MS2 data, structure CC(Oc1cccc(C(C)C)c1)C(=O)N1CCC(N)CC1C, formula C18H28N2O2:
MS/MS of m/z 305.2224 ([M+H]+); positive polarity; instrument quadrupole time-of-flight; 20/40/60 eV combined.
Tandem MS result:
+++ [30-100%]: 305.2234 [C18H29N2O2+] 163.1125 [C11H15O+] 91.0553 [C7H7+] 98.0975 [C6H12N+] | ++ [5-30%]: 121.0655 [C8H9O+] 119.0862 [C9H11+] 288.1973 [C18H26NO2+] 84.0820 [C5H10N+]
Ion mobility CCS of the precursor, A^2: 179.2
